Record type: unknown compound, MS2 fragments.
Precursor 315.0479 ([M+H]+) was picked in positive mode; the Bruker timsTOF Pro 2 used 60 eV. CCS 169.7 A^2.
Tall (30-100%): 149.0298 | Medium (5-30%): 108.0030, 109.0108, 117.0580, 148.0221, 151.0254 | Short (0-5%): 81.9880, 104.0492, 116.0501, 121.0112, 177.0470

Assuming [M+H]+, subtracting the adduct gives 315.0479 - 1.0073 = 314.0406 Da for the neutral.
formula_candidates=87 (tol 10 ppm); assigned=C12H14N2O4S2; error=+3.6 ppm; rdbe=7
Fragment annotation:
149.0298 C8H7NS+, loss of C4H8NO4S
148.0221 C8H6NS+, loss of C4H9NO4S
Likely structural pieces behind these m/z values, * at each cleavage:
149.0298 *c1ccc2nc(C)sc2c1
148.0221 *c1ccc2nc(C)sc2c1
Correct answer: Cc1nc2ccc(S(=O)(=O)N(C)C(C)C(=O)O)cc2s1 with formula C12H14N2O4S2
Exact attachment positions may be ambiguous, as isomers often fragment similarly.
